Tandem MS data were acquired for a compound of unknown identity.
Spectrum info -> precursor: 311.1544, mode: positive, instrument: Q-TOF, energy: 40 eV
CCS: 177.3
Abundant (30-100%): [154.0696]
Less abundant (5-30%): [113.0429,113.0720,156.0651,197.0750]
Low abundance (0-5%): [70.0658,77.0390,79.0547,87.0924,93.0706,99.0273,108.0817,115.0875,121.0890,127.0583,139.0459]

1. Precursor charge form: [M+H]+
2. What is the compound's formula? C14H22N4O2S
3. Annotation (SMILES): CC1CN(C(=O)NCc2nc(C(C)(C)C)cs2)CC(=O)N1
4. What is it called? N-[(4-tert-butyl-1,3-thiazol-2-yl)methyl]-3-methyl-5-oxopiperazine-1-carboxamide
